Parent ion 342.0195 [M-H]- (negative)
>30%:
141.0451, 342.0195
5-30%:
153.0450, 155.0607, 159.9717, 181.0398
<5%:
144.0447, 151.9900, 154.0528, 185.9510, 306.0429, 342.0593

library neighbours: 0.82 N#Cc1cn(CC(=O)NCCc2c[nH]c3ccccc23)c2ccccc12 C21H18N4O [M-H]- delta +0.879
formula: C17H11Cl2N3O
smiles: N#Cc1cn(CC(=O)Nc2cccc(Cl)c2Cl)c2ccccc12
instrument: Orbitrap ID-X
collision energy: merged NCE 20/45/60
